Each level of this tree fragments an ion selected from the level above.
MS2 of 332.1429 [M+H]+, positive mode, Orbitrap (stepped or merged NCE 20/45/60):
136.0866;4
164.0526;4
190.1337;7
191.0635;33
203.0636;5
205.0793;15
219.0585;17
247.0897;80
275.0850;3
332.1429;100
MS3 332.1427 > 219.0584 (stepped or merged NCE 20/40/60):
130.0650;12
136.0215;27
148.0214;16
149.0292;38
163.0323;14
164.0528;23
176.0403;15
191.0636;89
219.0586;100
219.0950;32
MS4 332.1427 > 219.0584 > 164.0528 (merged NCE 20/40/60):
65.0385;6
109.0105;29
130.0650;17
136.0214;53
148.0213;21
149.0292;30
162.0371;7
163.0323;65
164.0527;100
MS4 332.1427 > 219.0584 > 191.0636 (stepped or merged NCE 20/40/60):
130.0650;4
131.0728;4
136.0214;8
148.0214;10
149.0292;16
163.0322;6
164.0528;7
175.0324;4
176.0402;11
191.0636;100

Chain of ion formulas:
C17H22N3O2S+ -(C6H11NO)-> C11H11N2OS+ -(C2HNO)-> C9H10NS+
C17H22N3O2S+ -(C6H11NO)-> C11H11N2OS+ -(CO)-> C10H11N2S+
1. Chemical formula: C17H21N3O2S
2. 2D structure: CCc1cccc2sc(N3CCOC(C(=O)NC4CC4)C3)nc12
3. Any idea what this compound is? N-cyclopropyl-4-(4-ethyl-1,3-benzothiazol-2-yl)morpholine-2-carboxamide
